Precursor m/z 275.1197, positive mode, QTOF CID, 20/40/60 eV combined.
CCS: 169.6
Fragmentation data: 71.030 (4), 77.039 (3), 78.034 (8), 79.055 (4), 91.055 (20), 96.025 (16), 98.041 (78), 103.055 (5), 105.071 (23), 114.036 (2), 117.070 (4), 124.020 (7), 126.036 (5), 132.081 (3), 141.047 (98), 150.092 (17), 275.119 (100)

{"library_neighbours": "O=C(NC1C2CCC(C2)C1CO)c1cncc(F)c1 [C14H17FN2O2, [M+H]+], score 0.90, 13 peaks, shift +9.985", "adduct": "[M+H]+", "neutral_mass": "274.1118", "formula": "C15H15FN2O2", "diagnostic_ions": "77.039 = phenyl", "smiles": "O=C(NC(CCO)c1ccccc1)c1cncc(F)c1"}
